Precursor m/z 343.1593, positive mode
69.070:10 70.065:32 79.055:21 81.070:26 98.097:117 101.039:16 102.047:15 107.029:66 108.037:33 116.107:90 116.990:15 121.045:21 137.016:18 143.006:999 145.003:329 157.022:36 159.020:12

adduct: [M+H]+
neutral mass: 342.1510
formula: C17H24ClFN2O2
smiles: CC(C)C(NC(=O)N1CCCC(CO)C1)c1ccc(Cl)cc1F
instrument: Bruker timsTOF Pro 2
collision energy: 60 eV
ccs: 180.0
